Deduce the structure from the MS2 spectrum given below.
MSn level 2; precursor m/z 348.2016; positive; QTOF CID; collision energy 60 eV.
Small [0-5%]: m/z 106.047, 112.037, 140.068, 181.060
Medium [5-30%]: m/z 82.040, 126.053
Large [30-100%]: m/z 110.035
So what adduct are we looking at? [M+H]+
Based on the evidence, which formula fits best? C15H24F3N5O
Annotation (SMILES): CC1CN(CC(F)(F)F)CCN(C(=O)Nc2cnn(C(C)C)c2)C1
